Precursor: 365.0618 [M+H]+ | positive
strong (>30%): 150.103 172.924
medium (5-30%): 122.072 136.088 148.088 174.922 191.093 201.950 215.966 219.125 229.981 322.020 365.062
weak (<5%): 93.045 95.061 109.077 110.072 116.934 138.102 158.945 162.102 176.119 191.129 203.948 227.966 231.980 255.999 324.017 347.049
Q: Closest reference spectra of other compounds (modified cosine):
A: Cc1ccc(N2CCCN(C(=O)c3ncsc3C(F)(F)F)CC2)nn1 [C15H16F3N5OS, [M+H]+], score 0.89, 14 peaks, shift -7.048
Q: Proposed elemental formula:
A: C15H17BrN4O2
Q: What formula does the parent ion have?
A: C15H18BrN4O2+
Q: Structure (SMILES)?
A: Cc1ccc(N2CCCN(C(=O)c3cc(Br)co3)CC2)nn1
Q: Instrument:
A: Bruker timsTOF Pro 2
Q: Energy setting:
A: 40 eV
Q: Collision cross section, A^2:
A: 171.3
